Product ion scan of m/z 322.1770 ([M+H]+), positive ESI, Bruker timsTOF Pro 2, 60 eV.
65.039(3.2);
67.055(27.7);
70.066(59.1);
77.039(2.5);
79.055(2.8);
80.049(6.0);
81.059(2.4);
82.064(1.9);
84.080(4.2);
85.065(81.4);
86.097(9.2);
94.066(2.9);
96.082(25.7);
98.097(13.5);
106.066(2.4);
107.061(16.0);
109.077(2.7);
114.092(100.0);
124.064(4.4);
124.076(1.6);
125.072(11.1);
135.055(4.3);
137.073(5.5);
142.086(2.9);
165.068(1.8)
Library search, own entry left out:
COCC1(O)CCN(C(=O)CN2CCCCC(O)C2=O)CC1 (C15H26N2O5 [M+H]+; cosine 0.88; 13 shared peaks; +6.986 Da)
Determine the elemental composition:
C16H23N3O4
Report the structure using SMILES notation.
CCOc1ncc(C)cc1NC(=O)CN1CCCCC(O)C1=O
